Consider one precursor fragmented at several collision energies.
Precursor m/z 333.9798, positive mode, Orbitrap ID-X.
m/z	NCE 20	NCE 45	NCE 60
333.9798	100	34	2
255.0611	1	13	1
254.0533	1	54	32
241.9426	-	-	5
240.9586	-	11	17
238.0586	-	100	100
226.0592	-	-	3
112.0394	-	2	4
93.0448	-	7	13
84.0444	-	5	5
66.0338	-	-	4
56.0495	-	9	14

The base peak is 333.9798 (C11H8BrF3N3O+) when the collision energy is low and 238.0586 (C11H7F3N3+) when it is high.
Selected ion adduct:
[M+H]+
Which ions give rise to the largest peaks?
255.0611 C11H8F3N3O+; 254.0533 C11H7F3N3O+; 240.9586 C6H5BrF3N2+; 238.0586 C11H7F3N3+; 93.0448 C5H5N2+
Elemental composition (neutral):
C11H7BrF3N3O
Output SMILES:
Oc1cccnc1Nc1ncc(C(F)(F)F)cc1Br
Name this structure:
2-{[3-bromo-5-(trifluoromethyl)pyridin-2-yl]amino}pyridin-3-ol
